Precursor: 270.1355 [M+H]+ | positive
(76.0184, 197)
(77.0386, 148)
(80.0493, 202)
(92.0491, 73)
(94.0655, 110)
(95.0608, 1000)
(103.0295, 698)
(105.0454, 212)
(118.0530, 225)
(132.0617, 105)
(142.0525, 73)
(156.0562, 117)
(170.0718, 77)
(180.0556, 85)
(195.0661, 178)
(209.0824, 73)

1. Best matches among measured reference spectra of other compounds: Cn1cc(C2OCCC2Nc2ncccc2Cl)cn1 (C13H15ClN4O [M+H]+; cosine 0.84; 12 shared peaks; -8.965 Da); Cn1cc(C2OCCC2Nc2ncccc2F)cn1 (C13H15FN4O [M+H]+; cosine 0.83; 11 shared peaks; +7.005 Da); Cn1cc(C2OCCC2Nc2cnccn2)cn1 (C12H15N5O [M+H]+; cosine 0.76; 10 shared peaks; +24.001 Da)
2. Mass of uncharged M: 269.1277
3. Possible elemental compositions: C14H15N5O (+2.1 ppm), C10H20FNO6 (+2.8 ppm), C14H23NS2 (+3.8 ppm), C8H17F2N5O3 (-6.4 ppm), C9H15F4N5 (+6.9 ppm); 15 CHNOPSFCl formulas within 10 ppm
4. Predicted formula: C14H15N5O
5. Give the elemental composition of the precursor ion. C14H16N5O+
6. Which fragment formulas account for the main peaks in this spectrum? 118.0530 C7H6N2+, 103.0295 C6H3N2+, 95.0608 C5H7N2+
7. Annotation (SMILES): Cn1cc(C2OCCC2Nc2cc(C#N)ccn2)cn1
8. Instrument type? Bruker timsTOF Pro 2
9. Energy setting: 60 eV
10. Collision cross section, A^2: 165.3
